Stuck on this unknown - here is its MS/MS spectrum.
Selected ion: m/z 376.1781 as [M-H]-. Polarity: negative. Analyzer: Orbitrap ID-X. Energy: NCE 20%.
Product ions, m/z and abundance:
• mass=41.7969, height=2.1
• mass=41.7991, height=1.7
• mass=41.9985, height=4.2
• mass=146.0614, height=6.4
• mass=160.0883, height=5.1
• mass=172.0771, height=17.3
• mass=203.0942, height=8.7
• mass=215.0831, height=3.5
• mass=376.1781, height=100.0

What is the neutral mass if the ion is [M-H]-? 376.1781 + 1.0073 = 377.1854 Da.
Considering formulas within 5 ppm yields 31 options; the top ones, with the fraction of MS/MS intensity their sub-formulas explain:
C13H25ClFN9O -0.2 ppm, 92%
C21H23N5O2 +0.5 ppm, 92%
C18H24FN5O3 -2.5 ppm, 92%
C19H28N3O3P -3.8 ppm, 92%
C20H28ClN3O2 -4.3 ppm, 92%
Coverage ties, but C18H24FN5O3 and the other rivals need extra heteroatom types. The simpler C21H23N5O2 is right (+0.5 ppm; RDBE 13).
Fragments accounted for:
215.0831 C12H11N2O2-, loss of C9H11N3
203.0942 C10H11N4O-, loss of C11H11NO
172.0771 C11H10NO-, loss of C10H12N4O
160.0883 C9H10N3-, loss of C12H12N2O2
146.0614 C9H8NO-, loss of C12H14N4O
41.9985 CNO-, loss of C20H22N4O; cyanate
Product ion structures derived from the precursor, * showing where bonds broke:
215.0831 *C(=O)NC(C)c1ccc2c(c1)CCC(=O)N2
203.0942 *NC(=O)c1cc2c(C)nn(C)c2nc1C
172.0771 *C(C)c1ccc2c(c1)CCC(=O)N2
160.0883 *c1cc2c(C)nn(C)c2nc1C
Best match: Cn1nc(C)c2cc(C(=O)NC(C)c3ccc4c(c3)CCC(=O)N4)c(C)nc21 [C21H23N5O2]
